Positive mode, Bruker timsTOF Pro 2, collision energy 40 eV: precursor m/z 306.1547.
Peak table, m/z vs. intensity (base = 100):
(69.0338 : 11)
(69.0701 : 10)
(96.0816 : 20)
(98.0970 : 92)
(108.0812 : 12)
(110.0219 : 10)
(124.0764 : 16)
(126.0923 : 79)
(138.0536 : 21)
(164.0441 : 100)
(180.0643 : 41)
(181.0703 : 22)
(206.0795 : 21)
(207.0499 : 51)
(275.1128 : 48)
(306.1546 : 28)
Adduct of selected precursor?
[M+H]+
Which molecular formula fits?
C12H18F3N5O
What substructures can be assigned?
amide, tertiary amine, pyrrolidine, trifluoromethyl
Canonical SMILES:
C1(C)C(C(=O)NCC(n2cncn2)C(F)(F)F)CCN1C
